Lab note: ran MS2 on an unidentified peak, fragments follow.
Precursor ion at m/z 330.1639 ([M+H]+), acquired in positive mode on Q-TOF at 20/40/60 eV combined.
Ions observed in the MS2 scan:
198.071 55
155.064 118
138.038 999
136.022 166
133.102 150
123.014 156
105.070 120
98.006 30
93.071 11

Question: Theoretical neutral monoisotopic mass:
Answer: 329.1562
Question: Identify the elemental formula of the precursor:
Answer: C18H24N3OS+
Question: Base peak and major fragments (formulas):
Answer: 198.071 C8H12N3OS+, 155.064 C7H11N2S+, 138.038 C7H8NS+, 136.022 C7H6NS+, 133.102 C10H13+, 123.014 C6H5NS+
Question: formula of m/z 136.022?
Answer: C7H6NS+
Question: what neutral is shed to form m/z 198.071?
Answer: C10H12
Question: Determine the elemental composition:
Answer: C18H23N3OS
Question: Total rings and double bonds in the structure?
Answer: 9
Question: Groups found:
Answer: urea, benzene ring, thiazole
Question: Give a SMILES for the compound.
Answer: n1ccsc1C(NC(=O)NC(C)(C)c1cccc(C)c1)C1CC1
